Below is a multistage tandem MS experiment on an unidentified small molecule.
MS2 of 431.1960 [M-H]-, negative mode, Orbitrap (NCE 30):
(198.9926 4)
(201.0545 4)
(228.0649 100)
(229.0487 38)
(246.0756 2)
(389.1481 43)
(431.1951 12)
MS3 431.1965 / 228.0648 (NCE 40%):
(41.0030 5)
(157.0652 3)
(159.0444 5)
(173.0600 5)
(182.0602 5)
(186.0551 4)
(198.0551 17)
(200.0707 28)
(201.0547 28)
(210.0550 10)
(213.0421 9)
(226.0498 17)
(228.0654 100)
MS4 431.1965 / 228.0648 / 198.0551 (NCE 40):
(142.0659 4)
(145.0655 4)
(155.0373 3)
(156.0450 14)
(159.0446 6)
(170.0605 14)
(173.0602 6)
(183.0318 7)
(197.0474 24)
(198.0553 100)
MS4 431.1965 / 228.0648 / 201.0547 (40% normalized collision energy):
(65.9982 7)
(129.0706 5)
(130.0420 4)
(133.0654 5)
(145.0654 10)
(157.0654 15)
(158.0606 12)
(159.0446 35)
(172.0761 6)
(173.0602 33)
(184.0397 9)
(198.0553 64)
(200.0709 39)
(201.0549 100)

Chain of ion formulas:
C26H27N2O4-, minus C13H17NO gives C13H10NO3-, minus CH2O gives C12H8NO2-
C26H27N2O4-, minus C13H17NO gives C13H10NO3-, minus CHN gives C12H9O3-
1. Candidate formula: C26H28N2O4
2. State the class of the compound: Phenylpropanoids and polyketides / Coumarins and derivatives
3. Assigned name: N-[2-(1H-indol-3-yl)ethyl]-3-[4-methyl-2-oxo-7-(propan-2-yloxy)-2H-chromen-6-yl]propanamide
4. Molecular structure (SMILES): Cc1cc(=O)oc2cc(OC(C)C)c(CCC(=O)NCCc3c[nH]c4ccccc34)cc12
